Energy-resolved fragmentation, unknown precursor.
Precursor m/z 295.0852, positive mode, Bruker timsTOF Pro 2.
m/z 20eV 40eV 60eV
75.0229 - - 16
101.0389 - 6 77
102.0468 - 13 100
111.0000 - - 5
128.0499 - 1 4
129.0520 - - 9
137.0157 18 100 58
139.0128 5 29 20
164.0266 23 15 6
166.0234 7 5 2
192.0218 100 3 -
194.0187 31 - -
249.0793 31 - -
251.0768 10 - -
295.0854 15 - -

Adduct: [M+H]+
Fragments: 249.0793 C13H14ClN2O+, 192.0218 C10H7ClNO+, 164.0266 C9H7ClN+, 75.0229 C6H3+
Formula: C14H15ClN2O3
Smiles: CC(C(=O)O)N(C)Cc1coc(-c2cccc(Cl)c2)n1
